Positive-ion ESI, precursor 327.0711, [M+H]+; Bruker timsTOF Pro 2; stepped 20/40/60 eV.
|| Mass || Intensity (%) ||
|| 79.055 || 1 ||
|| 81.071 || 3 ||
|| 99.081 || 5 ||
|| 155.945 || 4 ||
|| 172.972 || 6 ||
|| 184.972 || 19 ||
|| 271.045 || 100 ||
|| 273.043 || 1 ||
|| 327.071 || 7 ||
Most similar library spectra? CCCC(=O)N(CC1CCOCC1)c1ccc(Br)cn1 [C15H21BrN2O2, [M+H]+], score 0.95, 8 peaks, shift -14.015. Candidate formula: C14H19BrN2O2. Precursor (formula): C14H20BrN2O2+. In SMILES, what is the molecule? CCC(=O)N(CC1CCOCC1)c1ccc(Br)cn1.
